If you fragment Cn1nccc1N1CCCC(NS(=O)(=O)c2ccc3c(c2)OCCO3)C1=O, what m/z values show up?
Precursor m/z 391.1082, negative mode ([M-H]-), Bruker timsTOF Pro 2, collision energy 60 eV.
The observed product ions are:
[94.030 7.9]
[96.057 20.1]
[107.014 13.5]
[122.026 75.6]
[123.009 9.0]
[135.045 100.0]
[199.007 56.8]
[214.018 36.1]
